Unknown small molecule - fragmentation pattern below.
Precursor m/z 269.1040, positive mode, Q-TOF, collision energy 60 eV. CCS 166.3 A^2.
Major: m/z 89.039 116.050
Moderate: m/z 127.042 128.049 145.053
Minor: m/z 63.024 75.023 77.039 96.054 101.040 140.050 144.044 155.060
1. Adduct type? [M+H]+
2. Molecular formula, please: C14H12N4O2
3. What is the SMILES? c1cccc2c(C(=O)Nc3cnn(C)c3)cc(O)nc12
